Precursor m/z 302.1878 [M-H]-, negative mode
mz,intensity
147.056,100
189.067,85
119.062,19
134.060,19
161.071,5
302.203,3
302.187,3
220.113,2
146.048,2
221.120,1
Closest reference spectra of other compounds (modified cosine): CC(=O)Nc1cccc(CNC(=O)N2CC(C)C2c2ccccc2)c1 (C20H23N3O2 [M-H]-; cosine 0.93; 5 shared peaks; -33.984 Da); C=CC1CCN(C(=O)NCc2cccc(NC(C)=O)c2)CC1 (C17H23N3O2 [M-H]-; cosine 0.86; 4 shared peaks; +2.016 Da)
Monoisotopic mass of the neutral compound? 303.1947
Candidate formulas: C17H25N3O2 (+1.3 ppm), C15H30NO3P (-4.1 ppm), C15H24F3N3 (+9.4 ppm), C14H29N3O2S (-9.8 ppm); 10 CHNOPSFCl formulas within 10 ppm
Assigned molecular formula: C17H25N3O2
Annotated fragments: 189.067 C10H9N2O2-; 161.071 C9H9N2O-; 147.056 C8H7N2O-; 134.060 C8H8NO-; 119.062 C7H7N2-
Proposed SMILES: CC(=O)Nc1cccc(CNC(=O)N(C)CC2CCCC2)c1
Instrument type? Bruker timsTOF Pro 2
Collision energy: 40 eV
Collision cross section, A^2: 175.2
